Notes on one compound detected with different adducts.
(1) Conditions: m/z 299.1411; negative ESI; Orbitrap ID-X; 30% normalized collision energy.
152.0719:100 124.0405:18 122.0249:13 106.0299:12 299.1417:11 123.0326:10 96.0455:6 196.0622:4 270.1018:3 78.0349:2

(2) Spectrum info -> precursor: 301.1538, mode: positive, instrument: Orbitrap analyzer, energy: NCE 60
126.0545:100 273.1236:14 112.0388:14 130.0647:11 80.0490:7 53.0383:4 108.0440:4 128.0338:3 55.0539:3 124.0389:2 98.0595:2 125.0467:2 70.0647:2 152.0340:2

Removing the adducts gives 300.1484 from 299.1411 as [M-H]-, 300.1465 from 301.1538 as [M+H]+.
{"formula": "C17H20N2O3", "fragments": "from the [M-H]- precursor, 152.0719 C8H10NO2-; 124.0405 C6H6NO2-; 123.0326 C6H5NO2-; 122.0249 C6H4NO2-; 106.0299 C6H4NO-", "smiles": "CCOc1cn(C)c(C(=O)Nc2ccccc2CC)cc1=O"}
